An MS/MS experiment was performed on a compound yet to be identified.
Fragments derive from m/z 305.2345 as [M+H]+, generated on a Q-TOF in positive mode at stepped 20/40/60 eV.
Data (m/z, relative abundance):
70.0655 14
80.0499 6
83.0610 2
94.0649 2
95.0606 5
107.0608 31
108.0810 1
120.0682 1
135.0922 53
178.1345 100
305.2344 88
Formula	C17H28N4O
Smiles	CC1CCCCN1C(=O)CN1CCC(c2c[nH]nc2C)CC1
Name	2-[4-(3-methyl-1H-pyrazol-4-yl)piperidin-1-yl]-1-(2-methylpiperidin-1-yl)ethan-1-one
